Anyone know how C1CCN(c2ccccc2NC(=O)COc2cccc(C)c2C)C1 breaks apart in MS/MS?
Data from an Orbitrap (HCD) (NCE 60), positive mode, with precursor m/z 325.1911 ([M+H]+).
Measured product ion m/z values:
TALL (>30%): 119.060 158.084 161.107 180.081 185.107
MEDIUM (5-30%): 105.070 133.076 146.096
